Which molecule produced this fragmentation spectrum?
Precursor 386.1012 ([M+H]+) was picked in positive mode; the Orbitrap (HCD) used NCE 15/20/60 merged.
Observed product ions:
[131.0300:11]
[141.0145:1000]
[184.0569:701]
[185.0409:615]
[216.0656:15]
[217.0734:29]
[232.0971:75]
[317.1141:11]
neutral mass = 385.0937
precursor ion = C18H16F4NO4+
fragments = 185.0409 C9H7F2O2+; 184.0569 C9H8F2NO+; 141.0145 C7H3F2O+
formula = C18H15F4NO4
rdbe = 10
groups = ester, amide, benzene ring, aryl fluoride
smiles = C(=O)(NCCOCCOC(=O)c1ccc(F)c(F)c1)c1ccc(F)c(F)c1
